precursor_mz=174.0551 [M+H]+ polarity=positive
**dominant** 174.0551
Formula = C10H7NO2
Instrument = Orbitrap ID-X
Collision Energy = NCE 20%
